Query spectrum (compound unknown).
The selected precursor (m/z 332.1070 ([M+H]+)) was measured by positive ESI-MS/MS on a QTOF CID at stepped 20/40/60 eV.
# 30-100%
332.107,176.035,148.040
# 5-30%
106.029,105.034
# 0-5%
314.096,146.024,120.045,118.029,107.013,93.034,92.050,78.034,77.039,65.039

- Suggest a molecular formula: C16H17N3O3S
- What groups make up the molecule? amide, lactam, benzene ring, thiazole
- Which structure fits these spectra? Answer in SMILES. CC(C)(C)c1csc(NC(=O)c2cccc3c2OCC(=O)N3)n1
